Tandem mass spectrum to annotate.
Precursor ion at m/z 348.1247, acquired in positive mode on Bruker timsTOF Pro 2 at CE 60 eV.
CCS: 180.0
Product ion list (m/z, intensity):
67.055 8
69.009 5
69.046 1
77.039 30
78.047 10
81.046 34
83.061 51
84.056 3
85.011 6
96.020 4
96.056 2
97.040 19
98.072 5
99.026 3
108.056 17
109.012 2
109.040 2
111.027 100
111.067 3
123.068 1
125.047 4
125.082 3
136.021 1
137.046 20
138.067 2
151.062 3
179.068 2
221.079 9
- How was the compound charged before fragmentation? [M+H]+
- What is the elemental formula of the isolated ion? C14H18N7O2S+
- From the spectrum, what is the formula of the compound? C14H17N7O2S
- What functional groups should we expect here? urea; thiophene
- Deduced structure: Cc1nc(Cn2nnc(NC(=O)NCCc3cccs3)c2C)no1
